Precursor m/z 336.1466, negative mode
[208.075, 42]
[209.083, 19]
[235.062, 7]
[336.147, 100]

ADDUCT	[M-H]-
FORMULA	C18H19N5O2
SMILES	NC1(C(=O)Nc2ccc3nc(-c4ccccn4)[nH]c3c2)CCOCC1
INSTRUMENT	Orbitrap ID-X
COLLISION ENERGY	stepped or merged NCE 20/60
